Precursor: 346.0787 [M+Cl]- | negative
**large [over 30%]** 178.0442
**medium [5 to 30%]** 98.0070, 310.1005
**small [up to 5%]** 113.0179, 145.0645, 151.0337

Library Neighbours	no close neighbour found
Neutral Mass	311.1092
Formula	C17H17N3OS
Fragments	178.0442 C8H8N3S-
Name	N-[2-METHYL-5-(1H-PYRAZOL-5-YL)THIOPHEN-3-YL]-3-PHENYLPROPANAMIDE
Smiles	N(C(=O)CCc1ccccc1)c1cc(-c2ccn[nH]2)sc1C
Instrument	Orbitrap ID-X, MSn scans merged into one pseudo-MS2
Collision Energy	merged NCE 15/20/40/60
